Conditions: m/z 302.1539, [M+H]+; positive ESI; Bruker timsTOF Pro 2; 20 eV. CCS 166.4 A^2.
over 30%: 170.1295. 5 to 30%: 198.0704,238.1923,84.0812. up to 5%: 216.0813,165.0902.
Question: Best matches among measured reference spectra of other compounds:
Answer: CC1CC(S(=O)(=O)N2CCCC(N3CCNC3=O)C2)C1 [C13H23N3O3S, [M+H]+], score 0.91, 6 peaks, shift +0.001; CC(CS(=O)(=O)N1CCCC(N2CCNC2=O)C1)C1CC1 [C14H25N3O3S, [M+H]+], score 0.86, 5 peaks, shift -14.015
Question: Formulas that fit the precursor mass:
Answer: C13H23N3O3S (+2.0 ppm), C11H20FN7S (-6.2 ppm), C13H23F4NS (-7.0 ppm), C14H24NO4P (+7.7 ppm), C10H25Cl2N5O (+10.0 ppm); 27 CHNOPSFCl formulas within 10 ppm
Question: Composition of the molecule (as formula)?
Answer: C13H23N3O3S
Question: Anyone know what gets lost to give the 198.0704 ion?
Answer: C5H12O2
Question: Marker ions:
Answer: 84.0812 = tetrahydropyridinium (piperidine type)
Question: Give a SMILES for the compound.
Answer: CC1(CS(=O)(=O)N2CCCC(N3CCNC3=O)C2)CC1
